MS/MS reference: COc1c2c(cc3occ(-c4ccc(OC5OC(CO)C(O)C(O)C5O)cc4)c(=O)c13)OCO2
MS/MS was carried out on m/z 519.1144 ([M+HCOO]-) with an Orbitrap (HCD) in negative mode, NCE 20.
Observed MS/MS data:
44.9978   100 | 161.0453   3 | 311.0544   70.
